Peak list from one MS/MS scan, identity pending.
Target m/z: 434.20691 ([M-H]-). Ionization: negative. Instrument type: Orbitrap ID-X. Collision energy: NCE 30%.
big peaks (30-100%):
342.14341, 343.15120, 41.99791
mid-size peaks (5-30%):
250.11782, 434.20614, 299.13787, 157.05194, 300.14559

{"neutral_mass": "435.2158", "fragments": "343.15120 C18H21N3O4-; 342.14341 C18H20N3O4-; 300.14559 C17H20N2O3-; 299.13787 C17H19N2O3-; 250.11782 C12H16N3O3-; 41.99791 CNO-", "neutral_losses": "C7H8 (toluene) to 342.14341", "diagnostic_ions": "41.99791 = cyanate", "formula": "C25H29N3O4", "groups": "lactam, urea, benzene ring", "smiles": "CC(C)OCCCN1CC2=C(C1=O)C(c1ccc(OCc3ccccc3)cc1)NC(=O)N2"}
